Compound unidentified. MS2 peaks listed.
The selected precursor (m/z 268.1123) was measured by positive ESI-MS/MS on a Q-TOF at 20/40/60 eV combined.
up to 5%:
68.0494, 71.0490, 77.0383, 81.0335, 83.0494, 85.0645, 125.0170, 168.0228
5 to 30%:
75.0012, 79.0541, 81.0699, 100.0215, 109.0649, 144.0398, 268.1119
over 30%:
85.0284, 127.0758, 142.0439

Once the [M+H]+ adduct is accounted for, M = 268.1123 - 1.0073 = 267.1050 Da.
Of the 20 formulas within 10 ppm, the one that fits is C12H17N3O2S (+3.3 ppm, RDBE 6).
Which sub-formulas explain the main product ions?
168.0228 C6H6N3OS+, loss of C6H12O
142.0439 C5H8N3S+, loss of C7H10O2
127.0758 C7H11O2+, loss of C5H7N3S
125.0170 C5H5N2S+, loss of C7H13NO2
109.0649 C7H9O+, loss of C5H9N3OS
85.0284 C4H5O2+, loss of C8H13N3S
81.0699 C6H9+, loss of C6H9N3O2S
81.0335 C5H5O+, loss of C7H13N3OS
79.0541 C6H7+, loss of C6H11N3O2S
Annotation: O=C(CCC1CCCO1)Nc1nnc(C2CC2)s1, C12H17N3O2S
